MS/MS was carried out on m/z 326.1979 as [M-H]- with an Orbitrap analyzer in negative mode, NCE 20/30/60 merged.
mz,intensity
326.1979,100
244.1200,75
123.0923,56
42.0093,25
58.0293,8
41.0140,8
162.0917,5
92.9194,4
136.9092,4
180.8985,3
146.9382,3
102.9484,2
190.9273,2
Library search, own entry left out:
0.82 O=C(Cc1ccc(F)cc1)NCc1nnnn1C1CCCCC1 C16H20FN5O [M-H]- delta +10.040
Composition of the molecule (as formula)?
C18H25N5O
What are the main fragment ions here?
244.1200 C12H14N5O-; 162.0917 C10H12NO-; 58.0293 C2H4NO-
Number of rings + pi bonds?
9
Structure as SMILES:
O=C(CCCc1ccccc1)NCc1nnnn1C1CCCCC1
